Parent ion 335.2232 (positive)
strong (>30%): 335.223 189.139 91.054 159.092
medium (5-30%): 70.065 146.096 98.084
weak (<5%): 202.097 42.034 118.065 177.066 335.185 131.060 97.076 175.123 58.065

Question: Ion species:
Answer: [M+H]+
Question: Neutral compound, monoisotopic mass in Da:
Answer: 334.2157
Question: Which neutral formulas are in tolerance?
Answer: C21H26N4 (+0.5 ppm), C17H31FO5 (+1.1 ppm), C18H27FN4O (-2.9 ppm); 10 CHNOPSFCl formulas within 5 ppm
Question: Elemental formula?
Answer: C21H26N4
Question: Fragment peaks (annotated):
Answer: 189.139 C12H17N2+; 159.092 C10H11N2+; 146.096 C10H12N+; 98.084 C5H10N2+; 91.054 C7H7+; 70.065 C4H8N+
Question: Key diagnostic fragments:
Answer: 91.054 = benzyl/tropylium
Question: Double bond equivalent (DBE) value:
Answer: 11
Question: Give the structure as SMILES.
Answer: CCn1c(CN2CCN(Cc3ccccc3)CC2)nc2ccccc21
Question: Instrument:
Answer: Orbitrap ID-X
Question: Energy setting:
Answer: stepped or merged NCE 20/30/60
